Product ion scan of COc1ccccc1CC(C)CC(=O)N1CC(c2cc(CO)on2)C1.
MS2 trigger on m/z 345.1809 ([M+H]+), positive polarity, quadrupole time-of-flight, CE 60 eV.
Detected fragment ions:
large [> 30 %]: m/z 91.0548, 121.0653
medium [5–30 %]: m/z 80.0497, 93.0704, 115.0556, 126.0556, 158.0731
small [≤ 5 %]: m/z 77.0388, 108.0456, 141.0700
